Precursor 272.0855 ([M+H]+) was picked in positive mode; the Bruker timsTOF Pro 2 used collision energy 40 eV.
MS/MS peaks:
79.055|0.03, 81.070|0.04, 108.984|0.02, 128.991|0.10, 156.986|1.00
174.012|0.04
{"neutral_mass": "271.0775", "precursor_ion": "C13H16ClFNO2+", "fragments": "174.012 C7H6ClFNO+, 156.986 C7H3ClFO+, 128.991 C6H3ClF+, 81.070 C6H9+, 79.055 C6H7+", "formula": "C13H15ClFNO2", "rdbe": "6", "groups": "amide, benzene ring, aryl fluoride, aryl chloride", "smiles": "O=C(NCCC1CCCO1)c1ccc(Cl)cc1F"}
